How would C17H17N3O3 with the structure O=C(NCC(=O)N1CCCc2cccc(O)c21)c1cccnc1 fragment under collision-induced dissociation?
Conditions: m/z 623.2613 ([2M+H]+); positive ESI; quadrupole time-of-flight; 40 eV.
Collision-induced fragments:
| m/z | rel. int. | ion |
|---|---|---|
| 135.055 | 163 | C7H7N2O+ |
| 150.092 | 999 | C9H12NO+ |
| 163.052 | 30 | C8H7N2O2+ |
| 294.123 | 51 | C17H16N3O2+ |
| 312.136 | 79 | C17H18N3O3+ |
Collision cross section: 243.9
